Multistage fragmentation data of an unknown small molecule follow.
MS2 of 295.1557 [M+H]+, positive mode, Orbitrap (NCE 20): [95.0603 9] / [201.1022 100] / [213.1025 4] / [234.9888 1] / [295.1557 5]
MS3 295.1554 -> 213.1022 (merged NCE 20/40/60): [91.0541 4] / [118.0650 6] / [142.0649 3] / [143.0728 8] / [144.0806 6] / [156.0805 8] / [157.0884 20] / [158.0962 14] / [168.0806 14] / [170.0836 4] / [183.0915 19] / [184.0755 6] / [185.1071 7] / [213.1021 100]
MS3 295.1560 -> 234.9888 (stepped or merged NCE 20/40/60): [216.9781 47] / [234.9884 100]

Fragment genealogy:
C17H19N4O+ -(C4H6N2)-> C13H13N2O+
Q: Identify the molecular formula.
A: C17H18N4O
Q: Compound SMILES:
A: Cc1[nH]cnc1CN1CCc2c(c3ccccc3n2C)C1=O
Q: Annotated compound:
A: alosetron
